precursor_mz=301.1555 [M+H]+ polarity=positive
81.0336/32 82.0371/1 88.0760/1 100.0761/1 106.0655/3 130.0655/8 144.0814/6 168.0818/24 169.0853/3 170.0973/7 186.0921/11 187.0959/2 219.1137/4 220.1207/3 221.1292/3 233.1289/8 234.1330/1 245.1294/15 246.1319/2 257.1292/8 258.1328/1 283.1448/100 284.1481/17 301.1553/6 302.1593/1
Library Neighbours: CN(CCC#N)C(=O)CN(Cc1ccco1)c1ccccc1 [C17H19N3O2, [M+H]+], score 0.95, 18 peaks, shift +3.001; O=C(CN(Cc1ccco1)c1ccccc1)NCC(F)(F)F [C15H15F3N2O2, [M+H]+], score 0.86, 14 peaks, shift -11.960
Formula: C17H20N2O3
Groups: amide; aniline nitrogen; benzene ring; morpholine; furan
Smiles: O=C(CN(Cc1ccco1)c1ccccc1)N1CCOCC1
Name: 2-{[(furan-2-yl)methyl](phenyl)amino}-1-(morpholin-4-yl)ethan-1-one
Instrument: Bruker timsTOF Pro 2
Collision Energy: 20 eV
Ccs: 168.8
